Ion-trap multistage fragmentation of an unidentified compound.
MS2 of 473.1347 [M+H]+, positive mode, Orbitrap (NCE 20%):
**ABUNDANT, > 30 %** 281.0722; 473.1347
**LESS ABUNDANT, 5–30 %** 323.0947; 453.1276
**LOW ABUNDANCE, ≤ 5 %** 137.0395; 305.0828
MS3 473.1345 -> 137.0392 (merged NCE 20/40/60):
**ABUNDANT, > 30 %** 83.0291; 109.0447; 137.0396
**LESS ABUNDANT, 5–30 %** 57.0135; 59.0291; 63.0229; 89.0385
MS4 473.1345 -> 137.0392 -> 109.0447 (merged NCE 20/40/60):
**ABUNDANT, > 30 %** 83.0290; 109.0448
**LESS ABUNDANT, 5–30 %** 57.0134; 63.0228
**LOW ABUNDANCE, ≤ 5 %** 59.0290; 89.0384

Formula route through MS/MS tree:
C22H17F4N6O2+ -(C14H11F3N6O)-> C8H6FO+ -(CO)-> C7H6F+
Formula: C22H16F4N6O2
Name: Fluzoparib
Smiles: O=C(c1cc(Cc2n[nH]c(=O)c3ccccc23)ccc1F)N1CCn2nc(C(F)(F)F)nc2C1
